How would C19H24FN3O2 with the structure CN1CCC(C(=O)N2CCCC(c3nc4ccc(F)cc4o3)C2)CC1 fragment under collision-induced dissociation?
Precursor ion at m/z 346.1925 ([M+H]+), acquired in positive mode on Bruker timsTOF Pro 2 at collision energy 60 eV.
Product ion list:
strong (>30%): 93.057 [C6H7N+] 98.097 [C6H12N+] 108.081 [C7H10N+] 126.092 [C7H12NO+]
medium (5-30%): 70.065 [C4H8N+] 82.065 [C5H8N+] 92.050 [C6H6N+] 96.081 [C6H10N+] 98.060 [C5H8NO+] 106.065 [C7H8N+] 107.073 [C7H9N+] 150.036 [C8H5FNO+] 192.082 [C11H11FNO+]
weak (<5%): 79.054 [C6H7+] 80.049 [C5H6N+] 164.052 [C9H7FNO+]
CCS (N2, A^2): 174.8
